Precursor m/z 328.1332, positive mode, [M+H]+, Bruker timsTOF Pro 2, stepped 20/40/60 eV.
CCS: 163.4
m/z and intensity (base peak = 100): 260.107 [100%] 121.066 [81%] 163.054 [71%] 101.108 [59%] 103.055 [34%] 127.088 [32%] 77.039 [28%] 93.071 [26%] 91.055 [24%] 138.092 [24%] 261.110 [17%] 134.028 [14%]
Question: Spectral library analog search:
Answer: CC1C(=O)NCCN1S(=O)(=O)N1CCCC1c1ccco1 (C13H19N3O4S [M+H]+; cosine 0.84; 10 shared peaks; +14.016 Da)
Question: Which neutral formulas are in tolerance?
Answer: C14H21N3O4S (+2.0 ppm), C13H24F2NO2PS (+7.9 ppm), C11H25N3O4S2 (-8.3 ppm); 50 CHNOPSFCl formulas within 10 ppm
Question: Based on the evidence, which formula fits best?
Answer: C14H21N3O4S
Question: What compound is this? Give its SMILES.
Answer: CCC1C(=O)NCCN1S(=O)(=O)N1CCCC1c1ccco1
Question: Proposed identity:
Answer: 3-ethyl-4-{[2-(furan-2-yl)pyrrolidin-1-yl]sulfonyl}piperazin-2-one
